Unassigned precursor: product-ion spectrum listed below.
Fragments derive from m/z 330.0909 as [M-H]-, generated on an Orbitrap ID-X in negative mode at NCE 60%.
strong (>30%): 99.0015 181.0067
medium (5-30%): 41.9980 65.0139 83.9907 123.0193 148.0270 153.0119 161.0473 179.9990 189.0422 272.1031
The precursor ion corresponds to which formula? C16H16N3O3S-. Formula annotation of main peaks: 181.0067 C7H5N2O2S-, 153.0119 C6H5N2OS-, 123.0193 C5H3N2O2-, 99.0015 C3H3N2S-, 41.9980 CNO-. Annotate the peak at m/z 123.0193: C5H3N2O2-. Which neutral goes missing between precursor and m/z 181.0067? C9H11NO. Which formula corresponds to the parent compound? C16H17N3O3S. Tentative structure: CCOc1ccc(N2CC(C(=O)Nc3nccs3)CC2=O)cc1.
